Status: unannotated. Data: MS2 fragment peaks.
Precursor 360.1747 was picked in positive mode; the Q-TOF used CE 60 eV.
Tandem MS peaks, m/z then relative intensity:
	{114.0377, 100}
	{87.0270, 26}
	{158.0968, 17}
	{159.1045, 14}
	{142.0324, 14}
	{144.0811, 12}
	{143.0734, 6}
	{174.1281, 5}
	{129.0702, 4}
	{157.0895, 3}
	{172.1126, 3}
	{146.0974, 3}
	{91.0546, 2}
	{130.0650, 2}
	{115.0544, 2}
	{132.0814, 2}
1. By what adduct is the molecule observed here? [M+H]+
2. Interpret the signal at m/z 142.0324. C6H8NOS+
3. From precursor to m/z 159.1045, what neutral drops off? C8H13N2O2S
4. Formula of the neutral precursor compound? C19H25N3O2S
5. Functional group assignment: amide; aniline nitrogen; benzene ring; pyrrolidine; thiazole
6. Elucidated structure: Cc1sc(=O)n(CC(=O)N2CCCC2c2cccc(N(C)C)c2)c1C
7. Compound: 3-(2-{2-[3-(dimethylamino)phenyl]pyrrolidin-1-yl}-2-oxoethyl)-4,5-dimethyl-2,3-dihydro-1,3-thiazol-2-one
